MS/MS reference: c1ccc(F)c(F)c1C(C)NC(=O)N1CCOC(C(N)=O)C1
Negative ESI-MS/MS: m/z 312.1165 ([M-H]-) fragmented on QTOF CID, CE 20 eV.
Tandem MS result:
86.0246 | 0.06 = C3H4NO2-; 111.0566 | 0.10 = C5H7N2O-; 129.0674 | 1.00 = C5H9N2O2-; 130.0514 | 0.04; 162.0360 | 0.02 = C9H5FNO-; 225.0851 | 0.03 = C11H11F2N2O-; 312.1172 | 0.07 = C14H16F2N3O3-
